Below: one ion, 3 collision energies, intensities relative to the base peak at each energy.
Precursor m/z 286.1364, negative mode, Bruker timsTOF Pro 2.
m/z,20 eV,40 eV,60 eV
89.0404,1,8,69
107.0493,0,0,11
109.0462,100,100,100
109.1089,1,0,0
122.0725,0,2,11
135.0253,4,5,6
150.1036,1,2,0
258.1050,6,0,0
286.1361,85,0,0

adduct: [M-H]-
fragments: 122.0725 C6H8N3-; 109.0462 C7H6F-
formula: C16H18FN3O
smiles: Cn1nc(C2CCC2)cc1NC(=O)Cc1cccc(F)c1
